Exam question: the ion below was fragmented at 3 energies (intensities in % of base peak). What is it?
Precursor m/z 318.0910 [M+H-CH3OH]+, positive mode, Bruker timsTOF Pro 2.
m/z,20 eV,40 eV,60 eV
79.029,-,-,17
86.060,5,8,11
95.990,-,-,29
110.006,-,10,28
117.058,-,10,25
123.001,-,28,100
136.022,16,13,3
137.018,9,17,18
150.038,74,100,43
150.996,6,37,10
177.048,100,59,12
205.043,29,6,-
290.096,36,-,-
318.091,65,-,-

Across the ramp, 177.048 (C9H9N2S+) is the base peak at the low end and 123.001 (C5H3N2S+) at the high end.
{"formula": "C16H19N3O4S", "smiles": "COC(C(=O)N1CCOCC1c1nc(-c2cccs2)no1)C1CC1"}
